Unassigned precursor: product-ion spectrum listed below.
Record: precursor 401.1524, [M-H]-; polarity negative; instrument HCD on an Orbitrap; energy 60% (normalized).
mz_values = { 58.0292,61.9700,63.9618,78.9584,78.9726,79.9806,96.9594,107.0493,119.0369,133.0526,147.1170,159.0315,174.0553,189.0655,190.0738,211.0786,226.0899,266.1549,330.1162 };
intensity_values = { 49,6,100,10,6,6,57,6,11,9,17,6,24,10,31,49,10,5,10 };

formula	C21H26N2O4S
smiles	Cc1c(C)c(C)c(S(=O)(=O)Nc2ccc3c(c2)C(=O)N(C)CCO3)c(C)c1C
